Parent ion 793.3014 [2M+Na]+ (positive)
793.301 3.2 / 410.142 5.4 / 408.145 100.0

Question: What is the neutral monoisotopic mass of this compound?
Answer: 385.1557
Question: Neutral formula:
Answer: C21H24ClN3O2
Question: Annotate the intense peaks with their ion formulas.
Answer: 408.145 C21H24ClN3NaO2+
Question: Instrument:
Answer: Bruker timsTOF Pro 2
Question: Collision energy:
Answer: 20 eV
Question: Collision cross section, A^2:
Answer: 273.7
